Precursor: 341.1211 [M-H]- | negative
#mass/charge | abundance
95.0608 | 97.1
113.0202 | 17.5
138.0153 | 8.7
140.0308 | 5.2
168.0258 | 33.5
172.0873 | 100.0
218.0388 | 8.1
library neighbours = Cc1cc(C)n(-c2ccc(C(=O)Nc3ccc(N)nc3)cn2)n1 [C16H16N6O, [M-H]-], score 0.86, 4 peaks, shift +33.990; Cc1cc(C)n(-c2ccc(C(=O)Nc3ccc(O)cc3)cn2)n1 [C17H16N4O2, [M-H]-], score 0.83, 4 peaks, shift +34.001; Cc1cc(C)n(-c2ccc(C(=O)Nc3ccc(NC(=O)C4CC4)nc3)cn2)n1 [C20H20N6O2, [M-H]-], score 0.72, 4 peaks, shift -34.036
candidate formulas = C8H14F4N10O (-1.3 ppm), C20H22O3S (-1.7 ppm), C14H21F3O6 (-1.9 ppm), C15H22F4O2S (+2.1 ppm), C18H16F2N4O (-2.5 ppm); 33 CHNOPSFCl formulas within 5 ppm
formula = C18H16F2N4O
precursor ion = C18H15F2N4O-
smiles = Cc1cc(C)n(-c2ccc(C(=O)NCc3cc(F)cc(F)c3)cn2)n1
name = N-[(3,5-DIFLUOROPHENYL)METHYL]-6-(3,5-DIMETHYL-1H-PYRAZOL-1-YL)PYRIDINE-3-CARBOXAMIDE
instrument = Orbitrap ID-X
collision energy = 45% (normalized)
